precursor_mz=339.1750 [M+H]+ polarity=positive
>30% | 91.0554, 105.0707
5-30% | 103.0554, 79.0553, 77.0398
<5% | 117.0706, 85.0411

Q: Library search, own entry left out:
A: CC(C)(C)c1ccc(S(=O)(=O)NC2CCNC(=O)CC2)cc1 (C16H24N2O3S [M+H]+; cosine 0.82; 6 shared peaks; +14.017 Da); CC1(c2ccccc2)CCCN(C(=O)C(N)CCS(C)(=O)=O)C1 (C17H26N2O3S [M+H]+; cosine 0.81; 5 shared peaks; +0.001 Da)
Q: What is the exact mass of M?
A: 338.1664
Q: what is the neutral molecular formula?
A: C17H26N2O3S
Q: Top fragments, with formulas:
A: 79.0553 C6H7+, 77.0398 C6H5+
Q: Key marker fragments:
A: 77.0398 = phenyl
Q: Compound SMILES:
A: CCC(CC)(C(=O)N1CCC(NS(C)(=O)=O)C1)c1ccccc1
Q: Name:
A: N-[1-(2-ethyl-2-phenylbutanoyl)pyrrolidin-3-yl]methanesulfonamide
Q: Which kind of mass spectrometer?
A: Bruker timsTOF Pro 2
Q: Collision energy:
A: 60 eV
Q: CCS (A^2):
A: 175.5
